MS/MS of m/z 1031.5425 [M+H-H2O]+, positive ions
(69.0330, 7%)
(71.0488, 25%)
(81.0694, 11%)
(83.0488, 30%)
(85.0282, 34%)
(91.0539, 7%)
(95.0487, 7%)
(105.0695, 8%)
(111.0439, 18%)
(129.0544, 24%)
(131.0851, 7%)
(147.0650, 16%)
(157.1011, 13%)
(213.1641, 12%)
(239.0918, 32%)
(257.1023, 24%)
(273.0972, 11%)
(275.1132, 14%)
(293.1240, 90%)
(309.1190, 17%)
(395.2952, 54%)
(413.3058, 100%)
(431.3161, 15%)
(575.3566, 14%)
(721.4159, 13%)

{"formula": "C51H84O22", "np_class": "Terpenoids / Steroids", "groups": "alcohol; methoxy; glycoside; steroid-type tetracycle", "smiles": "COC1(CCC(C)COC2OC(CO)C(O)C(O)C2O)OC2CC3C4CC=C5CC(OC6OC(CO)C(OC7OC(CO)C(O)C7O)C(OC7OC(C)C(O)C(O)C7O)C6O)CCC5(C)C4CCC3(C)C2C1C", "reported_from": "Paris polyphylla", "instrument": "Orbitrap ID-X", "collision_energy": "merged NCE 15/20/60"}
